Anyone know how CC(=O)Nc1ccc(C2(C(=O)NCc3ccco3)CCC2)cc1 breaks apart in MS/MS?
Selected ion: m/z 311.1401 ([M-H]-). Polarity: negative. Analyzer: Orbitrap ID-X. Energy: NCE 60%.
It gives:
283.108 6 C16H15N2O3-
253.061 7 C14H9N2O3-
203.082 15 C11H11N2O2-
202.074 7 C11H10N2O2-
188.071 12 C11H10NO2-
187.086 6 C11H11N2O-
187.050 20 C10H7N2O2-
160.076 79 C10H10NO-
159.055 8 C9H7N2O-
118.066 100 C8H8N-
41.998 25 CNO-
